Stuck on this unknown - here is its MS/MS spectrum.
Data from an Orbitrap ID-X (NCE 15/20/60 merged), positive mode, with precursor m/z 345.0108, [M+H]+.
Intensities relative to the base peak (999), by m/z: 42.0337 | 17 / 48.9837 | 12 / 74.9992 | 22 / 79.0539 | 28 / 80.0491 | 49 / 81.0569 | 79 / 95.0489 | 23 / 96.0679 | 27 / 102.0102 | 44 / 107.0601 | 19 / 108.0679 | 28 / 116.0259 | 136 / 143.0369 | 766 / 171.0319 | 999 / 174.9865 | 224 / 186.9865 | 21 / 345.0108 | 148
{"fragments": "174.9865 C5H8BrN2+; 171.0319 C7H8ClN2O+; 143.0369 C6H8ClN2+", "formula": "C12H14BrClN4O", "groups": "pyrazole, aryl chloride, aryl bromide", "smiles": "Cc1nn(CC(=O)n2nc(C)c(Br)c2C)c(C)c1Cl"}
